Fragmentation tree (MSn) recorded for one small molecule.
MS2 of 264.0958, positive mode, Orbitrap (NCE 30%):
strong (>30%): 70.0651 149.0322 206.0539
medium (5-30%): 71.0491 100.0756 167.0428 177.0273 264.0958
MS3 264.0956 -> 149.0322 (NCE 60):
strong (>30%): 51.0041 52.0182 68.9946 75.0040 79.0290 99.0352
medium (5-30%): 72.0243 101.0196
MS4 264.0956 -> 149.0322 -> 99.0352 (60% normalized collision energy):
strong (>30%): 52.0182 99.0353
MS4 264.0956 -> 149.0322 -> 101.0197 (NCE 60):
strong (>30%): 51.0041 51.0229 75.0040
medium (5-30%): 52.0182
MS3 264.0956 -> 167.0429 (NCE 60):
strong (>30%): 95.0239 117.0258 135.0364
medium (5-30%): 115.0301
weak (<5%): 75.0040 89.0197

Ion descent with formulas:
C10H13F3N3O2+ -(C5H9NO2)-> C5H4F3N2+ -(CF2)-> C4H4FN2+
C10H13F3N3O2+ -(C5H9NO2)-> C5H4F3N2+ -(FHN2)-> C5H3F2+
{"adduct": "[M+H]+", "formula": "C10H12F3N3O2", "smiles": "O=C(Cn1ccc(C(F)(F)F)n1)N1CC(CO)C1"}
